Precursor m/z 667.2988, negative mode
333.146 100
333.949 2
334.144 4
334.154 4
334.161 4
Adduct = [2M-H]-
Neutral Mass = 334.1529
Formula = C17H22N2O5
Instrument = Bruker timsTOF Pro 2
Collision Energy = 20 eV
Ccs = 262.4
